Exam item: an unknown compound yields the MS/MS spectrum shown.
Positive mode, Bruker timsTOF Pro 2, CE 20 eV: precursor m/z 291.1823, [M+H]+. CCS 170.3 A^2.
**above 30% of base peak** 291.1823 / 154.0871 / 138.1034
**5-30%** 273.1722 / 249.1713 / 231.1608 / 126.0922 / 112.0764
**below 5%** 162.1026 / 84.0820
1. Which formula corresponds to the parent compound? C15H22N4O2
2. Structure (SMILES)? CC(=O)N1CCCC(C(=O)Nc2cc(C3CC3)n(C)n2)C1
